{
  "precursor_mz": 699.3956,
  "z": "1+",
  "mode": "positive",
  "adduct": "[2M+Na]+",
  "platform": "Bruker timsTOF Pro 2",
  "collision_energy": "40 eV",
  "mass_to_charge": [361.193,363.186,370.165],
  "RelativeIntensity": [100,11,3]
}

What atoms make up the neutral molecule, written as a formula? C18H30N2O2S.
